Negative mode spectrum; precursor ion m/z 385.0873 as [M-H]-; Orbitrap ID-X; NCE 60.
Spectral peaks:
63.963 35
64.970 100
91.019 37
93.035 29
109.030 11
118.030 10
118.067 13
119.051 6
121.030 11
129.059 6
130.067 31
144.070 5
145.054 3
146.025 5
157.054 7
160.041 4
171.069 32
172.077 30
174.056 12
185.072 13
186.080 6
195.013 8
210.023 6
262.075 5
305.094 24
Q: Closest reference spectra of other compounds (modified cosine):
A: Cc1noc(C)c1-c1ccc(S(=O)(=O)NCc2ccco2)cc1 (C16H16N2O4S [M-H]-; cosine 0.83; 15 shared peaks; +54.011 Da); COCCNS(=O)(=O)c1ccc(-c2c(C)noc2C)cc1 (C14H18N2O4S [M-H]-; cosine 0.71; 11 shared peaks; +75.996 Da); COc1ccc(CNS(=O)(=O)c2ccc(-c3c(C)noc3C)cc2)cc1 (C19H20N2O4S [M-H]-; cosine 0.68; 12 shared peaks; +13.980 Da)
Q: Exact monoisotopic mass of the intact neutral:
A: 386.0936
Q: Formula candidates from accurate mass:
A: C15H14F4N6S (+2.3 ppm), C19H18N2O5S (+2.4 ppm), C17H20F2N2O2S2 (+3.0 ppm), C14H19ClN6O3S (+4.6 ppm); 90 CHNOPSFCl formulas within 5 ppm
Q: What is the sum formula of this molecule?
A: C19H18N2O5S
Q: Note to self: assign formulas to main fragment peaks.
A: 172.077 C11H10NO-; 130.067 C9H8N-; 91.019 C6H3O-; 64.970 HO2S-; 63.963 O2S-
Q: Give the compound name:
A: N-[(2H-1,3-BENZODIOXOL-5-YL)METHYL]-4-(3,5-DIMETHYL-1,2-OXAZOL-4-YL)BENZENE-1-SULFONAMIDE
Q: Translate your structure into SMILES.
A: Cc1noc(C)c1-c1ccc(S(=O)(=O)NCc2ccc3c(c2)OCO3)cc1
